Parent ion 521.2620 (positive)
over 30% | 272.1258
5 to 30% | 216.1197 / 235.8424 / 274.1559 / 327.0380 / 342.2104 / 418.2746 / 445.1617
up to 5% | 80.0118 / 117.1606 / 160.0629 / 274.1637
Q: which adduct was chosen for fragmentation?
[2M+Na]+
Formula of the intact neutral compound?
C14H19NO3
Any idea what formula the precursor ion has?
C28H38N2NaO6+
Notes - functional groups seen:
amide, phenol, alcohol, benzene ring
Any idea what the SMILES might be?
Cc1cc(O)ccc1C(=O)NC1CCCC1CO
Instrument:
Bruker timsTOF Pro 2
CE:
60 eV
Collision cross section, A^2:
233.2
